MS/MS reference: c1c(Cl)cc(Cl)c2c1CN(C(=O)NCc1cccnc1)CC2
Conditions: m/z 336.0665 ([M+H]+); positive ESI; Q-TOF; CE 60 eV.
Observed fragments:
92.050, int 9 "C6H6N+"; 93.058, int 100 "C6H7N+"; 115.055, int 4 "C9H7+"; 135.056, int 99 "C7H7N2O+"; 149.017, int 2 "C9H6Cl+"; 150.023, int 4 "C9H7Cl+"; 193.029, int 3
Ion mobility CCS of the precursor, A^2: 177.8
